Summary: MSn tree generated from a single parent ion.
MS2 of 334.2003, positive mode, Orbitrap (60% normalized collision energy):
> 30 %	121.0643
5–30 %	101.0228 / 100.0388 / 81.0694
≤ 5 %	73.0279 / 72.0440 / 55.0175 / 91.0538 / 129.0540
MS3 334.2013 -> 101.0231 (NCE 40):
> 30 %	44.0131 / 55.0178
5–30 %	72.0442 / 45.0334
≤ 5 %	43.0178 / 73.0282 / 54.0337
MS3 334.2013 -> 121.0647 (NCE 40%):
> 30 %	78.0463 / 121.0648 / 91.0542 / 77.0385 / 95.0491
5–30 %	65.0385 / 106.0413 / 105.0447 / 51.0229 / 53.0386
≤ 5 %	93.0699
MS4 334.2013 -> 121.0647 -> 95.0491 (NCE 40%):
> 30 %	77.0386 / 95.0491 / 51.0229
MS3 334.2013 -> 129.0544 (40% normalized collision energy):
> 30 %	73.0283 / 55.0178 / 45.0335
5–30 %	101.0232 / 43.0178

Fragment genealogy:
C19H28NO4+ -(C15H23NO)-> C4H5O3+
C19H28NO4+ -(C11H19NO3)-> C8H9O+ -(C2H2)-> C6H7O+
C19H28NO4+ -(C13H19NO)-> C6H9O3+
ADDUCT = [M+H]+
FORMULA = C19H27NO4
SMILES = CCOC(=O)CCC(=O)NCC1(c2ccc(OC)cc2)CCCC1
